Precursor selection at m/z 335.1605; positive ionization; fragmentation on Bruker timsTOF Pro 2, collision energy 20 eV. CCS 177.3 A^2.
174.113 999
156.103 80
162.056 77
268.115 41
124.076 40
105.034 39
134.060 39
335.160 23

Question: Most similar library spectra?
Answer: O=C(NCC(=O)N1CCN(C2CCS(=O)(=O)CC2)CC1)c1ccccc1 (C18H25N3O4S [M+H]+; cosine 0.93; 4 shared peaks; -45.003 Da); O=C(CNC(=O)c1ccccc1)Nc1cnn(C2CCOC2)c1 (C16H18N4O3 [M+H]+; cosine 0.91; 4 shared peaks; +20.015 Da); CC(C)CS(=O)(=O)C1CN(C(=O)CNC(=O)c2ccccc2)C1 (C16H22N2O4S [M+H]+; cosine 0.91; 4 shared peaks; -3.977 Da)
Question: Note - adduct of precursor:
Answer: [M+H]+
Question: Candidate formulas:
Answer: C17H22N2O5 (+1.1 ppm), C10H25ClF2N6S (+4.3 ppm), C15H27FN2OS2 (-5.0 ppm), C11H24F2N2O7 (-5.8 ppm); 50 CHNOPSFCl formulas within 10 ppm
Question: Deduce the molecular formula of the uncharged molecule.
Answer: C17H22N2O5
Question: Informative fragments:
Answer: 105.034 = benzoyl
Question: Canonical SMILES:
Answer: COCC1(C(=O)O)CCCN(C(=O)CNC(=O)c2ccccc2)C1
